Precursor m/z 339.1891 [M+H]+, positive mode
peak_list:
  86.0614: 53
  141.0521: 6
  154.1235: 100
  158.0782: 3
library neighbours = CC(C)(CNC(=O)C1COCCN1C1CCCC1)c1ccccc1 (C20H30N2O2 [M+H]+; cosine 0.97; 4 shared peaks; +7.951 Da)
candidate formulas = C18H24F2N2O2 (+3.7 ppm), C20H31ClS (-5.0 ppm), C13H22F4N6 (-7.0 ppm), C10H26N8O3S (-9.0 ppm); 33 CHNOPSFCl formulas within 10 ppm
formula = C18H24F2N2O2
rdbe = 7
groups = amide, tertiary amine, benzene ring, morpholine, aryl fluoride
smiles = O=C(NCCc1c(F)cccc1F)C1COCCN1C1CCCC1
instrument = Bruker timsTOF Pro 2
collision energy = 40 eV
ccs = 176.9
